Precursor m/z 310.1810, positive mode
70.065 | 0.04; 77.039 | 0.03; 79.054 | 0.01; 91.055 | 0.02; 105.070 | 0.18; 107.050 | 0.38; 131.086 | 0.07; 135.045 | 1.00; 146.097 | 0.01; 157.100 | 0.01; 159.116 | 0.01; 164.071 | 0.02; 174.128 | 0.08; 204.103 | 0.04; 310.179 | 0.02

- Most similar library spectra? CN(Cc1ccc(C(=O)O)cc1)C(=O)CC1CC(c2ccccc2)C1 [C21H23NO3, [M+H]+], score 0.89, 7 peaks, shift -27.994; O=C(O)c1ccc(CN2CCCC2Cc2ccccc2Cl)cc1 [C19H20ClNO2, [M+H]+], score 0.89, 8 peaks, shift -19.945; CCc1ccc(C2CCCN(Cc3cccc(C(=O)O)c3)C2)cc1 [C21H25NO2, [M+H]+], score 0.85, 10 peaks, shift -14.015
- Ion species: [M+H]+
- Based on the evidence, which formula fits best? C20H23NO2
- For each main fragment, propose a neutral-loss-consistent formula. 135.045 C8H7O2+, 107.050 C7H7O+, 105.070 C8H9+
- Molecular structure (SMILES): Cc1ccc(CC2CCCN2Cc2ccc(C(=O)O)cc2)cc1
- Title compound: 4-({2-[(4-methylphenyl)methyl]pyrrolidin-1-yl}methyl)benzoic acid
- MS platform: Bruker timsTOF Pro 2
- CE: 40 eV
- Collision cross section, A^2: 174.4
